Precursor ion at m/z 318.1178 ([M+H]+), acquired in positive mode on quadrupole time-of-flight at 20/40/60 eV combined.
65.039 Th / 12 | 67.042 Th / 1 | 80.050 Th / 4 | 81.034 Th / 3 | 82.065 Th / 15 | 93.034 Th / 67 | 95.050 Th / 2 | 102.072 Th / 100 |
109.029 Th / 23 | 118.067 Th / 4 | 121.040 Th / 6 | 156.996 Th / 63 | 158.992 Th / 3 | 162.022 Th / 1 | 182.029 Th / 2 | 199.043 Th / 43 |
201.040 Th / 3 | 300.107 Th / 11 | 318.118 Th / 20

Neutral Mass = 317.1097
Candidate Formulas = C14H18ClF2N3O (-0.4 ppm), C15H16FN5S (-1.6 ppm), C14H20FNO4S (+2.6 ppm); 46 CHNOPSFCl formulas within 10 ppm
Formula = C14H20FNO4S
Name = [(2S,4S)-4-fluoro-1-[4-(propan-2-yloxy)benzenesulfonyl]pyrrolidin-2-yl]methanol
Smiles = CC(C)Oc1ccc(S(=O)(=O)N2CC(F)CC2CO)cc1
